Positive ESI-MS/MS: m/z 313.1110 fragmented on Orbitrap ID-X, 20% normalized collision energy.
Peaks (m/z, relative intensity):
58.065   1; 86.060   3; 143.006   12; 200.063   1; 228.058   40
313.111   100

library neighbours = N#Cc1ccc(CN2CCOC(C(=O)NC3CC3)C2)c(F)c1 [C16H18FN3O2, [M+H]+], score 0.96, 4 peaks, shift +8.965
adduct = [M+H]+
formula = C15H18ClFN2O2
fragments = 228.058 C11H12ClFNO+, 143.006 C7H5ClF+, 86.060 C4H8NO+
smiles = O=C(NC1CC1)C1CN(Cc2c(F)cccc2Cl)CCO1
